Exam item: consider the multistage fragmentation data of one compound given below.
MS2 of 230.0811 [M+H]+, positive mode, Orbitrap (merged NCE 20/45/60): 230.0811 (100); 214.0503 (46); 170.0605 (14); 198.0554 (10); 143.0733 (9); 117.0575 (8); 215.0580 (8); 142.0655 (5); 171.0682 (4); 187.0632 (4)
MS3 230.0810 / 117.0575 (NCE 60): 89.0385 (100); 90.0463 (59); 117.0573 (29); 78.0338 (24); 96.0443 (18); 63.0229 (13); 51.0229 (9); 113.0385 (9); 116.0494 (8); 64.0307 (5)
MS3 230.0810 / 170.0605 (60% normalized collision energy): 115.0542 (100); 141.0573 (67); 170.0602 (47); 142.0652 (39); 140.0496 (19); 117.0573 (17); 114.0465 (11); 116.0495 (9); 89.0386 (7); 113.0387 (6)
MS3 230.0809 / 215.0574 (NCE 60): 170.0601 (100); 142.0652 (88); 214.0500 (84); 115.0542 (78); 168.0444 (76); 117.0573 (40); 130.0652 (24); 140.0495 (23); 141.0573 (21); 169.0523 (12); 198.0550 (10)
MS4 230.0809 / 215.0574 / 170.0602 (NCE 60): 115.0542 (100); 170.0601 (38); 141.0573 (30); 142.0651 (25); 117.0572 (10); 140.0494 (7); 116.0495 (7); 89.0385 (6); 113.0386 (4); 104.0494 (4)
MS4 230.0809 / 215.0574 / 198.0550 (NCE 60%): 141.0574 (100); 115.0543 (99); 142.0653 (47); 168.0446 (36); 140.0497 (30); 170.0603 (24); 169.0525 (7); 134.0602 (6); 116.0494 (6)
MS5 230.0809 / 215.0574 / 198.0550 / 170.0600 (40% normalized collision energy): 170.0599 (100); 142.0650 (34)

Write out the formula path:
C13H12NO3+, minus C2H4O2 gives C11H8NO+
C13H12NO3+, minus CH3 gives C12H9NO3+, minus CHO2 gives C11H8NO+
C13H12NO3+, minus CH3 gives C12H9NO3+, minus HO gives C12H8NO2+, minus CO gives C11H8NO+
Elemental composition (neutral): C13H11NO3. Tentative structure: COc1ccc(C(=O)O)cc1-c1ccccn1.
